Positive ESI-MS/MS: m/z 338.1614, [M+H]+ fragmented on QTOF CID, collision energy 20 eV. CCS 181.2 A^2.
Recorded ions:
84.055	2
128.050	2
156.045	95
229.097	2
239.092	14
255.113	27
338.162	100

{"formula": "C18H19N5O2", "smiles": "COC1CC(c2nncn2C)N(C(=O)c2cncc3ccccc23)C1"}
